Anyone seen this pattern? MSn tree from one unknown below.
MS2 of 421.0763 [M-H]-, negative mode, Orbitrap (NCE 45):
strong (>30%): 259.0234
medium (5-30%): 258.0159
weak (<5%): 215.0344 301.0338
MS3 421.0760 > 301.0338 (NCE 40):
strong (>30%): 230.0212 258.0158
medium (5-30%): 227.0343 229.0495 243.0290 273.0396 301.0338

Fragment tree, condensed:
C19H17O11- -(C4H8O4)-> C15H9O7-
Q: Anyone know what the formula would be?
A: C19H18O11
Q: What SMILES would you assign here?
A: O=c1c2c(O)cc(OC3OC(CO)C(O)C(O)C3O)cc2oc2c(O)ccc(O)c12
